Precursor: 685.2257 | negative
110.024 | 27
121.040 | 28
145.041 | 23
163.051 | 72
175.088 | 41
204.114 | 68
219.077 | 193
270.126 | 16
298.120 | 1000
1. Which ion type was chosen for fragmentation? [2M-H]-
2. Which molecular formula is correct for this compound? C17H17N3O5
3. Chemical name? 6-{[1-(furan-3-carbonyl)piperidin-4-yl]carbamoyl}pyridine-2-carboxylic acid
4. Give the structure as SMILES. O=C(O)c1cccc(C(=O)NC2CCN(C(=O)c3ccoc3)CC2)n1
5. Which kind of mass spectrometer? Bruker timsTOF Pro 2
6. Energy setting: 60 eV
7. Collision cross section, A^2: 275.3
